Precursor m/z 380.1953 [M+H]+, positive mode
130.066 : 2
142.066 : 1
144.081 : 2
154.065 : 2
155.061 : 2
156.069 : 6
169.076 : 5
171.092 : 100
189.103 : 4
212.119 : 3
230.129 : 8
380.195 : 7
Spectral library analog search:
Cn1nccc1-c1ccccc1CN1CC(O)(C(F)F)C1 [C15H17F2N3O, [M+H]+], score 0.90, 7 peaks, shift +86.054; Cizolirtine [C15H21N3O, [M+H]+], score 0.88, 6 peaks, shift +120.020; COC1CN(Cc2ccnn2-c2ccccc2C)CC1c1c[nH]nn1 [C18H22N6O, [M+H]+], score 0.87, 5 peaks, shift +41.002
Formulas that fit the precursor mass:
C20H24F3N3O (+2.3 ppm), C16H31FN3O2PS (+5.7 ppm), C10H28F2N7O4P (-7.4 ppm); 58 CHNOPSFCl formulas within 10 ppm
Formula:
C20H24F3N3O
SMILES:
CN(C)c1cc(C(=O)N(C)C2CCCCC2C(F)(F)F)nc2ccccc12
Name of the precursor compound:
4-(dimethylamino)-N-methyl-N-[(1S,2R)-2-(trifluoromethyl)cyclohexyl]quinoline-2-carboxamide
MS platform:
Bruker timsTOF Pro 2
Which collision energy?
40 eV
Collision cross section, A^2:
189.0
